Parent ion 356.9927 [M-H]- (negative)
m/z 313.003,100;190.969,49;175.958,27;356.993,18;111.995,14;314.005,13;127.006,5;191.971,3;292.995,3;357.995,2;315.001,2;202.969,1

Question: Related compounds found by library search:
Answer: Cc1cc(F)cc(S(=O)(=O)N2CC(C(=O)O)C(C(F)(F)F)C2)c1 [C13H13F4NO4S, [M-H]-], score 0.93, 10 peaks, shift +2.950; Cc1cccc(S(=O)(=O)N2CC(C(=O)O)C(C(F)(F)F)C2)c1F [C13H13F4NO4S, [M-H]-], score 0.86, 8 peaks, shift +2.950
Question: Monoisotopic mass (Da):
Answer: 358.0002
Question: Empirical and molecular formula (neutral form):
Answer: C11H10ClF3N2O4S
Question: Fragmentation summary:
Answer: 313.003 C10H9ClF3N2O2S-; 190.969 C5H4ClN2O2S-; 175.958 C5H3ClNO2S-
Question: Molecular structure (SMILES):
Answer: O=C(O)C1CN(S(=O)(=O)c2cncc(Cl)c2)CC1C(F)(F)F
Question: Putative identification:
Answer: (3S,4S)-1-[(5-chloropyridin-3-yl)sulfonyl]-4-(trifluoromethyl)pyrrolidine-3-carboxylic acid
Question: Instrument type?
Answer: Bruker timsTOF Pro 2
Question: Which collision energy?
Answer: stepped 20/40/60 eV
Question: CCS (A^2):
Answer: 172.8
